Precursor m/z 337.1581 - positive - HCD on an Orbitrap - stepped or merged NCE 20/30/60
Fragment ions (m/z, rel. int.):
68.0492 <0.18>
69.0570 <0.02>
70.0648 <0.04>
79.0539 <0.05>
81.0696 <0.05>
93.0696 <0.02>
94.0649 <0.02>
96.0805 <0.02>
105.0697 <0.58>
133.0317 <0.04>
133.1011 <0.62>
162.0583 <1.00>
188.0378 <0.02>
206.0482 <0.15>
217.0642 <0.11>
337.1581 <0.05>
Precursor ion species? [M+H]+
What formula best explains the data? C17H24N2O3S
Identify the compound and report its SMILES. C(C)(C)c1ccccc1CNC(=O)N1CC2CCS(=O)(=O)C2C1
